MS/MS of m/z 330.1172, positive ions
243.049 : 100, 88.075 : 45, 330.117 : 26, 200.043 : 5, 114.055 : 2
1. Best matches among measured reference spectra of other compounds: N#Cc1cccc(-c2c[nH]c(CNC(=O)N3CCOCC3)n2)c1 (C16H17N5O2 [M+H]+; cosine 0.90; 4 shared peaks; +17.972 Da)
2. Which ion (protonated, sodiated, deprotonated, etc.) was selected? [M+H]+
3. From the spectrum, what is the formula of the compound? C13H14F3N5O2
4. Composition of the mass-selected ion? C13H15F3N5O2+
5. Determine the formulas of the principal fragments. 243.049 C9H6F3N4O+, 200.043 C8H5F3N3+, 88.075 C4H10NO+
6. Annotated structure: O=C(NCc1nnc2cc(C(F)(F)F)ccn12)N1CCOCC1
7. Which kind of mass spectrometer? Orbitrap ID-X
8. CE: 20% (normalized)
